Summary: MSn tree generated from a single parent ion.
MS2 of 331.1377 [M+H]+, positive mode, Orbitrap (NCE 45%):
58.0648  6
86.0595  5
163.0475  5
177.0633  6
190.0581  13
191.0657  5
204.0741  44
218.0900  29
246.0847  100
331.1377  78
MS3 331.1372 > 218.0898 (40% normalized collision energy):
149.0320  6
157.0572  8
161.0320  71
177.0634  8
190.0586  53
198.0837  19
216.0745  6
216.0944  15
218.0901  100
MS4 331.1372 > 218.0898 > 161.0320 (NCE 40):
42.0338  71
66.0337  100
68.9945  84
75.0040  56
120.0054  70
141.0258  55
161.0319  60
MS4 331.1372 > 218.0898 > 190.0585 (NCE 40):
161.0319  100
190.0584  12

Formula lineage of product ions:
C14H18F3N4O2+ -(C5H7NO2)-> C9H11F3N3+ -(C3H7N)-> C6H4F3N2+
C14H18F3N4O2+ -(C5H7NO2)-> C9H11F3N3+ -(C2H4)-> C7H7F3N3+
Question: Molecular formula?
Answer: C14H17F3N4O2
Question: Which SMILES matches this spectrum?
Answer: Cc1nc(N2CCOC(C(=O)NC3CC3)C2)cc(C(F)(F)F)n1
